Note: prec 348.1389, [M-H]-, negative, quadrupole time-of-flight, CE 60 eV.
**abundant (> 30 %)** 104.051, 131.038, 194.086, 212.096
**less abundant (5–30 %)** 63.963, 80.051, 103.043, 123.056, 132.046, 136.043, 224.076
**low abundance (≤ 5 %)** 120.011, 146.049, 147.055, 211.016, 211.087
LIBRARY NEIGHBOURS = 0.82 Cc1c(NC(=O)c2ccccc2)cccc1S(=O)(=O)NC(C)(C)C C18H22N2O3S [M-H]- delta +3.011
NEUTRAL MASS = 349.1460
CANDIDATE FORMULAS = C17H23N3O3S (+0.5 ppm), C12H26F3N3OS2 (-2.2 ppm), C11H24N7O2PS (+3.4 ppm), C14H21F6NO2 (-4.2 ppm); 60 CHNOPSFCl formulas within 10 ppm
FORMULA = C17H23N3O3S
FRAGMENTS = 212.096 C13H12N2O-; 131.038 C8H5NO-; 104.051 C7H6N-
GROUPS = amide, sulfonamide, benzene ring
NAME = N-[3-(tert-butylsulfamoyl)-2-methylphenyl]-1-methyl-1H-pyrrole-2-carboxamide
SMILES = Cc1c(NC(=O)c2cccn2C)cccc1S(=O)(=O)NC(C)(C)C
